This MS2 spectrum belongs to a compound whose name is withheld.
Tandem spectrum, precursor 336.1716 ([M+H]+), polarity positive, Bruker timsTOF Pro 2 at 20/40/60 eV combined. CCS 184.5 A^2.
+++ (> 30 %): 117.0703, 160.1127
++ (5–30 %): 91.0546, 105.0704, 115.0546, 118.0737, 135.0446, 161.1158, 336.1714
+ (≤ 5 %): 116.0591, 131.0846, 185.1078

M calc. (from [M+H]+): 336.1716 - 1.0073 = 335.1643 Da
Considering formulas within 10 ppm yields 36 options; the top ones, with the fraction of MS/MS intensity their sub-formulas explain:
C17H22FN3O3 -0.6 ppm, 93%
C18H26NO3P -2.1 ppm, 88%
C20H21N3O2 +2.8 ppm, 93%
C17H25N3O2S -7.2 ppm, 93%
Result: C20H21N3O2 (+2.8 ppm, RDBE 12). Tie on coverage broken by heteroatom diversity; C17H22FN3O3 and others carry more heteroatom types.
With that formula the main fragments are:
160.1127 C11H14N+, loss of C9H8N2O2
117.0703 C9H9+, loss of C11H13N3O2
115.0546 C9H7+, loss of C11H15N3O2
105.0704 C8H9+, loss of C12H13N3O2
91.0546 C7H7+, loss of C13H15N3O2; benzyl/tropylium
Structural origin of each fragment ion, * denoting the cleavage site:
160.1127 *CN1CCCc2ccccc2C1
The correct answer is 2-{[5-(4-methoxyphenyl)-1,2,4-oxadiazol-3-yl]methyl}-2,3,4,5-tetrahydro-1H-2-benzazepine, C20H21N3O2, SMILES COc1ccc(-c2nc(CN3CCCc4ccccc4C3)no2)cc1.
